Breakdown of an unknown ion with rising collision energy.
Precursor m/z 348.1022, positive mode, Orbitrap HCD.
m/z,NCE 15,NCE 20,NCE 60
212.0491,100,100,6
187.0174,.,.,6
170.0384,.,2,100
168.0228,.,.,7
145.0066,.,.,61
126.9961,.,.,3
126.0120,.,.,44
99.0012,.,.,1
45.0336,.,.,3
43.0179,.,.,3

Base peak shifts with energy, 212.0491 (C8H10N3O2S+) first, then 170.0384 (C6H8N3OS+) at the top of the ramp.
Precursor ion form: [M+H]+
What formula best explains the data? C16H17N3O4S
What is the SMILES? C(C)(=O)Nc1nc(C(=O)N2CCOc3cc(OC)ccc3C2)cs1
